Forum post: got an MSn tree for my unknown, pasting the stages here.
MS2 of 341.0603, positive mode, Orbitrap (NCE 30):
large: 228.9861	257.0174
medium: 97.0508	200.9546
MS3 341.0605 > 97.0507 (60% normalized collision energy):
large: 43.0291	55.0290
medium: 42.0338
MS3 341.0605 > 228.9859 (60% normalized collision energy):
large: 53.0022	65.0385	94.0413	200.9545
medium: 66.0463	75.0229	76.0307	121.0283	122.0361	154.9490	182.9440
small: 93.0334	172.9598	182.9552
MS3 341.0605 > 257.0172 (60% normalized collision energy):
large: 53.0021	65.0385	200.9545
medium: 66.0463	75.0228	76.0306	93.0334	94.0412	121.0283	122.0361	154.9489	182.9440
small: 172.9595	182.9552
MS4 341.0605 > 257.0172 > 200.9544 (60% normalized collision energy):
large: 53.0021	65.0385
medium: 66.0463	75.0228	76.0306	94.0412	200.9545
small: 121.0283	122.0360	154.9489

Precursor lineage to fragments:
C13H18BrN4O2+ -(C10H13BrO2)-> C3H5N4+
C13H18BrN4O2+ -(C4H8N4)-> C9H10BrO2+
C13H18BrN4O2+ -(C2H4N4)-> C11H14BrO2+ -(C4H8)-> C7H6BrO2+
1. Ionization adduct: [M+H]+
2. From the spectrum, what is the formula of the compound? C13H17BrN4O2
3. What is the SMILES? CCOc1cc(CNc2ncn[nH]2)cc(Br)c1OCC
4. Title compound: N-(3-bromo-4,5-diethoxybenzyl)-1H-1,2,4-triazol-3-amine
